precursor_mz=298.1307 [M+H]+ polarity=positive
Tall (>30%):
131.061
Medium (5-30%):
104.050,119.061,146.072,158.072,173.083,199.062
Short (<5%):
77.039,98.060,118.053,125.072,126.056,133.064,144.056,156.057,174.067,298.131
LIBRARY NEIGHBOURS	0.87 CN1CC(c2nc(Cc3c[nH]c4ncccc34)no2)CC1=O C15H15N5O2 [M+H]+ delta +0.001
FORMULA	C15H15N5O2
FRAGMENTS	199.062 C10H7N4O+, 173.083 C9H9N4+, 131.061 C8H7N2+
GROUPS	lactam; benzene ring; imidazole
SMILES	CN1CCC(c2nc(Cn3cnc4ccccc43)no2)C1=O
INSTRUMENT	Bruker timsTOF Pro 2
COLLISION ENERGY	40 eV
CCS	168.4
